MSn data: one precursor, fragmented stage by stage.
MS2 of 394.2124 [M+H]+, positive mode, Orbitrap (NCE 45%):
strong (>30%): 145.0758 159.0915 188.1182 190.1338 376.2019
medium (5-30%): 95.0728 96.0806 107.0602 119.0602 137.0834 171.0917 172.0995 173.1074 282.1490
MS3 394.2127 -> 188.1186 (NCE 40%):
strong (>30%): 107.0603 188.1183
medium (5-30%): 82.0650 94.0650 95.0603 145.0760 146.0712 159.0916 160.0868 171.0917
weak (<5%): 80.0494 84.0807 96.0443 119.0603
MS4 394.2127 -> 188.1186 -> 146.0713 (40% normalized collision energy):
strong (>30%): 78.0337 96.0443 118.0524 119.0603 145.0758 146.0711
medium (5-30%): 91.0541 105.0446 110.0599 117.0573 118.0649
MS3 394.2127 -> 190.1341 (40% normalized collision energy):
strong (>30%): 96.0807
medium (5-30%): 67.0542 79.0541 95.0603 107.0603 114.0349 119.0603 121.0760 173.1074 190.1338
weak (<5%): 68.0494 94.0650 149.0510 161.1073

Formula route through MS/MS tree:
C23H28N3O3+ -(C12H14O3)-> C11H14N3+ -(C3H6)-> C8H8N3+
C23H28N3O3+ -(C12H12O3)-> C11H16N3+
formula: C23H27N3O3
smiles: CC1(C)Cc2cccc(OCC(=O)N3CCC4CN(c5ccccn5)CC43)c2O1
